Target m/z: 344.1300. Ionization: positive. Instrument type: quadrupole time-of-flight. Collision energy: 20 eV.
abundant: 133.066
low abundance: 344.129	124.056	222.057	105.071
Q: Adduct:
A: [M+H]+
Q: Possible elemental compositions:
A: C19H18FNO4 (+2.1 ppm), C14H27ClFNOS2 (+6.0 ppm), C14H21N3O5S (+7.4 ppm), C16H18N5O2P (+8.5 ppm), C9H22ClN7O3S (+9.9 ppm); 67 CHNOPSFCl formulas within 10 ppm
Q: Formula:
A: C19H18FNO4
Q: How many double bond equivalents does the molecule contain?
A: 11
Q: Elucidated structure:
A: O=C(O)Cc1ccc(NC(=O)CC2OCCc3ccccc32)cc1F
Q: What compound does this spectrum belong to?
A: 2-{4-[2-(3,4-dihydro-1H-2-benzopyran-1-yl)acetamido]-2-fluorophenyl}acetic acid
